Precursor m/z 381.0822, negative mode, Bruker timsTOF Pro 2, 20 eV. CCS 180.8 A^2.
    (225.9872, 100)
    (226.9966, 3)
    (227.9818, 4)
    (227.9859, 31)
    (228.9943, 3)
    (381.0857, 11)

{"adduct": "[M-H]-", "formula": "C17H23BrN2O3", "groups": "alcohol, urea, benzene ring, aryl bromide", "smiles": "O=C(NC1CCCC1CCO)N1CCOc2cc(Br)ccc2C1"}
